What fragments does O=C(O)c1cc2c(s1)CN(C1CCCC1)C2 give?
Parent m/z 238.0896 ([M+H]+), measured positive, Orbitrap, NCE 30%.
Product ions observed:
69.0696 6 C5H9+
84.0805 6 C5H10N+
99.0260 2 C5H7S+
111.0260 3 C6H7S+
143.0159 5 C6H7O2S+
155.0158 100 C7H7O2S+
170.0269 4 C7H8NO2S+
238.0895 3 C12H16NO2S+
